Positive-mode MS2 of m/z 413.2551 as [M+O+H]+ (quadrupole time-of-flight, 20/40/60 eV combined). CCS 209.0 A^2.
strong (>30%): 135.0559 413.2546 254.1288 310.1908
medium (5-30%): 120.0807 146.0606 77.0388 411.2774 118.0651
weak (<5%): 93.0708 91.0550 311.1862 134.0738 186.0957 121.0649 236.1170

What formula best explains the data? C23H32N4O2. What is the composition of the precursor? C23H33N4O3+. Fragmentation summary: 310.1908 C19H24N3O+, 254.1288 C15H16N3O+, 146.0606 C9H8NO+, 135.0559 C7H7N2O+, 120.0807 C8H10N+, 118.0651 C8H8N+, 93.0708 C7H9+, 77.0388 C6H5+. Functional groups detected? amide; alcohol; tertiary amine; benzene ring; pyrrolidine; pyrazole. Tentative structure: c1cccc(CN2CCC(O)C2)c1CNC(=O)c1cc(C2CC2)n(C(C)(C)C)n1.
